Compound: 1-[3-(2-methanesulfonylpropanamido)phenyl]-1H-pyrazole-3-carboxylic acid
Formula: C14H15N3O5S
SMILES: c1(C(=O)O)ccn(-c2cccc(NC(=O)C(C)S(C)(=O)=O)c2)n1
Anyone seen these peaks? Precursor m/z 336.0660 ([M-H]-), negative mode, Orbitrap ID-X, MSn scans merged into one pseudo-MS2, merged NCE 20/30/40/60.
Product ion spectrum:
<peaks>
41.9984	55
50.0035	15
63.9623	25
78.9858	31
107.0169	10
133.0407	52
157.0407	8
184.0515	100
</peaks>
